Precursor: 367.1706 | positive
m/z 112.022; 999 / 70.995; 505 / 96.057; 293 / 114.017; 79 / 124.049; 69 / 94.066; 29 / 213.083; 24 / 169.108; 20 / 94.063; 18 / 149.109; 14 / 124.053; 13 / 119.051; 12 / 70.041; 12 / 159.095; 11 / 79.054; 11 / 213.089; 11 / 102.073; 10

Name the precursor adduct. [M+H]+
Empirical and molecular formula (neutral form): C16H23FN6OS
Present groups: amide, tertiary amine, pyrrolidine, thiazole
Report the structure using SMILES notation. Cc1nc(CN2CC(F)CC2CN(C)C(=O)CCc2nnc[nH]2)cs1
Instrument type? Bruker timsTOF Pro 2
Collision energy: 60 eV
CCS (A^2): 179.9
